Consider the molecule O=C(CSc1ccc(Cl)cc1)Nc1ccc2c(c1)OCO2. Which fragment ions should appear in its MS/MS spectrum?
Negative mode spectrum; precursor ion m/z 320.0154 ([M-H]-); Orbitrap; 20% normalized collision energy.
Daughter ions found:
mz,intensity,formula
70.995,89,
126.011,35,
142.972,550,C6H4ClS-
156.988,999,C7H6ClS-
182.967,278,C8H4ClOS-
192.996,180,C9H5O3S-
246.032,65,
320.014,979,C15H11ClNO3S-
